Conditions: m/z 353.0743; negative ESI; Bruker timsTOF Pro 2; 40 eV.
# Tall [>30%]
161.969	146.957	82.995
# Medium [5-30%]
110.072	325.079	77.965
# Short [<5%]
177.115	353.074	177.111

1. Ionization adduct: [M-H]-
2. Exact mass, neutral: 354.0820
3. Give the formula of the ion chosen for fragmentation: C14H17N4O3S2-
4. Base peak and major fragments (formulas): 161.969 C4H4NO2S2-; 146.957 C4H3O2S2-; 82.995 C4H3S-
5. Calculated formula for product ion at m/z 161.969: C4H4NO2S2-
6. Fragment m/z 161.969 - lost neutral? C10H13N3O
7. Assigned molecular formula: C14H18N4O3S2
8. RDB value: 8
9. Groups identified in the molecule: lactam; sulfonamide; thiophene; pyrazole
10. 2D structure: Cc1cc(N2CCCC(NS(=O)(=O)c3cccs3)C2=O)n(C)n1
